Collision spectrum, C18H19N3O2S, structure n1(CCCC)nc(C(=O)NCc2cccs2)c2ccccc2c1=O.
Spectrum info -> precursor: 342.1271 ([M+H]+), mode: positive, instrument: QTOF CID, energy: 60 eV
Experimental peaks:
[145.0407, 3] C8H5N2O+
[130.0294, 10] C8H4NO+
[102.0347, 6]
[97.0117, 100] C5H5S+
[90.0349, 3]
Ion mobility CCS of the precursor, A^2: 265.0
